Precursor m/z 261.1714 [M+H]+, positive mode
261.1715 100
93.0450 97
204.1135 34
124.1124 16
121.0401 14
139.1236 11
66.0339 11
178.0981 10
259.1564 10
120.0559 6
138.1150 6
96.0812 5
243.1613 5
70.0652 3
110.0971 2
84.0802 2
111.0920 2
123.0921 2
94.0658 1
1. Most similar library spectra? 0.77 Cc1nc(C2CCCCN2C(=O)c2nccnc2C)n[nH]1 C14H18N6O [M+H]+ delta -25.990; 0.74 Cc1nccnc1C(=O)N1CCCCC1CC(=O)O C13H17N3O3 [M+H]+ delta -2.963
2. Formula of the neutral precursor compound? C14H20N4O
3. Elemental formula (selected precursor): C14H21N4O+
4. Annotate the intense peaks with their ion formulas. 204.1135 C11H14N3O+; 124.1124 C8H14N+; 93.0450 C5H5N2+
5. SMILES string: C12CCCN1CC(C)N(C(=O)c1cccc(N)n1)C2
6. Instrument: Bruker timsTOF Pro 2
7. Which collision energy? stepped 20/40/60 eV
8. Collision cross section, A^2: 159.7
